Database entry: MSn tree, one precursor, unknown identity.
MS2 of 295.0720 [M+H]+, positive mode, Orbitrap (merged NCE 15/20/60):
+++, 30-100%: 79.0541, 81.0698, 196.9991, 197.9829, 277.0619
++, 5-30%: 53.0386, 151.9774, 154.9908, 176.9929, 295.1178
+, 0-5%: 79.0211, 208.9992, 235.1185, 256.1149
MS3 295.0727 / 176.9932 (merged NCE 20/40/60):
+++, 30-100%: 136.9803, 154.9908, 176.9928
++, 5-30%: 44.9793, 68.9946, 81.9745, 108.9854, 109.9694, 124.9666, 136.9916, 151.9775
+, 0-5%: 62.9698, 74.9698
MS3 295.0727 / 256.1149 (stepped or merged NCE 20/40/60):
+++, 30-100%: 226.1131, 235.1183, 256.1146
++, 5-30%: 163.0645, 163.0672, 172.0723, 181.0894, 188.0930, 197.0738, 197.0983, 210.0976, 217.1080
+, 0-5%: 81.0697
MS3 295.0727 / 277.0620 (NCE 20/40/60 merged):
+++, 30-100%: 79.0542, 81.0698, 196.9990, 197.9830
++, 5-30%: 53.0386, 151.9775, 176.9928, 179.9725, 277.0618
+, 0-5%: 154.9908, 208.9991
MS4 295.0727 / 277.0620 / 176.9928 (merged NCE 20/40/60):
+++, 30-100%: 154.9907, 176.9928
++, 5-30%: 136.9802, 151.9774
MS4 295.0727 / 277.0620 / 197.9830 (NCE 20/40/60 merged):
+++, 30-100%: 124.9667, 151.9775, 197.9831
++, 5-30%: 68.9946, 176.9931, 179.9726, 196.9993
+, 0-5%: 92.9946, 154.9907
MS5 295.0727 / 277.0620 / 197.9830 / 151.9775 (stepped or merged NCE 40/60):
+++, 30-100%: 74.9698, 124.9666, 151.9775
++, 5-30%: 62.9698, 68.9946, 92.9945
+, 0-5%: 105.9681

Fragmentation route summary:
C11H14F3N2O2S+, minus C6H11FO gives C5H3F2N2OS+
C11H14F3N2O2S+, minus H2O gives C11H12F3N2OS+, minus C6H9F gives C5H3F2N2OS+
1. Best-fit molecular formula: C11H13F3N2O2S
2. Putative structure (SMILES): O=C(NCC1(O)CCCC1)c1ncsc1C(F)(F)F
